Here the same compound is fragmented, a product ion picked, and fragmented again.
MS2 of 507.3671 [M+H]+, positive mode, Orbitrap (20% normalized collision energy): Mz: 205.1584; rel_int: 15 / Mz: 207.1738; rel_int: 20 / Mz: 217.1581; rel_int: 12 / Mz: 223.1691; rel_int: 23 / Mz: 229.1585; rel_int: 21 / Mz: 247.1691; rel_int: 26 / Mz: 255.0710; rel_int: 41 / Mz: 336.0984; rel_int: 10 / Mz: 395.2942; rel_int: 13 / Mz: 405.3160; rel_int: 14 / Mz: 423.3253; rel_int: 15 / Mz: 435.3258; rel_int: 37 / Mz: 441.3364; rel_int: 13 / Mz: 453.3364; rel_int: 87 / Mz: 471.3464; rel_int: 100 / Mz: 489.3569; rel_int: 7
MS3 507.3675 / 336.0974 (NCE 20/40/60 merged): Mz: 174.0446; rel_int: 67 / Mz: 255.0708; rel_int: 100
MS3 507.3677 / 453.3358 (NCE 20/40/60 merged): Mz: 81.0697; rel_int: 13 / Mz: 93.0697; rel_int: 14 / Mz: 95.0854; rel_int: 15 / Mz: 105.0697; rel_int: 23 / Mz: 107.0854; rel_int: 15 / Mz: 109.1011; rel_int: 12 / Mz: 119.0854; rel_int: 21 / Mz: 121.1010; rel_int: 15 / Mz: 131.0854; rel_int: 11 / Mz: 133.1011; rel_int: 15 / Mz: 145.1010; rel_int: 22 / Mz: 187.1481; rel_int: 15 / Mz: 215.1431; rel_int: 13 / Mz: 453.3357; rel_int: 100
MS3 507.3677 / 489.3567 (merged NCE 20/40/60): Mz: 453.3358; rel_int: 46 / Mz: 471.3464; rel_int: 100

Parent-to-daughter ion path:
C30H51O6+, minus H6O3 gives C30H45O3+
C30H51O6+, minus H2O gives C30H49O5+
formula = C30H50O6
np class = Terpenoids / Triterpenoids / Oleanane triterpenoids
smiles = CC1(C)CC2C3=CCC4C5(C)CCC(O)C(C)(CO)C5CCC4(C)C3(C)CC(O)C2(CO)C(O)C1O
